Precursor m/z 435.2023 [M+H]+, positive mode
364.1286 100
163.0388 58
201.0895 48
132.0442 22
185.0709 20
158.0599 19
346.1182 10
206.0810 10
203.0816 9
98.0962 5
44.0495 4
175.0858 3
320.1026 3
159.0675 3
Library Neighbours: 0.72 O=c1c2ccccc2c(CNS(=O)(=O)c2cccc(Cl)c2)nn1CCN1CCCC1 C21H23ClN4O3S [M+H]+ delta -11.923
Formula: C24H26N4O4
Fragments: 364.1286 C20H18N3O4+, 201.0895 C11H11N3O+, 185.0709 C11H9N2O+, 163.0388 C9H7O3+, 132.0442 C8H6NO+
Smiles: COC(=O)c1ccc(C(=O)NCc2nn(CCN3CCCC3)c(=O)c3ccccc23)cc1
Instrument: Orbitrap ID-X
Collision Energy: 45% (normalized)
